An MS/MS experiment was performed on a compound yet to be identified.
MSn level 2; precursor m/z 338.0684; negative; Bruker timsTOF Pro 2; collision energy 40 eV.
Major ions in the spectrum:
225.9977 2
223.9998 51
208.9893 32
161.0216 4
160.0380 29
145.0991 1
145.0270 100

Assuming [M-H]-, what neutral mass results? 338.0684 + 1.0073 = 339.0757 Da.
86 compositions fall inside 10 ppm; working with C13H16F3NO4S (+1.4 ppm; RDBE 5).
Peak-by-peak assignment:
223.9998 C7H5F3NO2S-, loss of C6H10O2
208.9893 C7H4F3O2S-, loss of C6H11NO2
145.0270 C7H4F3-, loss of C6H11NO4S
Taken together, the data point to CC(C)CC(NS(=O)(=O)c1cccc(C(F)(F)F)c1)C(=O)O (C13H16F3NO4S).
